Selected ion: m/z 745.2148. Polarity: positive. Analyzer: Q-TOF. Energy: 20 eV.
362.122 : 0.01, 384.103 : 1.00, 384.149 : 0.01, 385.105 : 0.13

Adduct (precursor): [2M+Na]+. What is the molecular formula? C19H17F2NO4.
